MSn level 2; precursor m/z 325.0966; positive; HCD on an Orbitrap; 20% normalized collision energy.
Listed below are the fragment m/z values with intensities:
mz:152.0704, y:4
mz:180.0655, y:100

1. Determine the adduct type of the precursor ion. [M+H]+
2. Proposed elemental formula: C13H16N4O4S
3. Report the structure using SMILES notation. COCc1nnc(NC(=O)Cn2cc(OC)c(=O)cc2C)s1
